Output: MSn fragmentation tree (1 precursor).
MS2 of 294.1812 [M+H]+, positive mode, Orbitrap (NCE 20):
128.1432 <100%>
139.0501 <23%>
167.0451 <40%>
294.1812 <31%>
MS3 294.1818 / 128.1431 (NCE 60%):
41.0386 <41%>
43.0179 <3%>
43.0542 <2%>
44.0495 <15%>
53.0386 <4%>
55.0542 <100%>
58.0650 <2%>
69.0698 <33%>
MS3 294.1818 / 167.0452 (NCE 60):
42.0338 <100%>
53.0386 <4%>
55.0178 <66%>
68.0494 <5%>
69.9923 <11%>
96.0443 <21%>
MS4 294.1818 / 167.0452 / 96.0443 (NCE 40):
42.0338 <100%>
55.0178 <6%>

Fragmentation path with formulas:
C15H24N3O3+, minus C7H6N2O3 gives C8H18N+
C15H24N3O3+, minus C8H17N gives C7H7N2O3+, minus C2HNO2 gives C5H6NO+
- what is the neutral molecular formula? C15H23N3O3
- Putative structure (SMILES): Cc1[nH]c(=O)[nH]c(=O)c1CC(=O)N1CC(C)CCCC1C
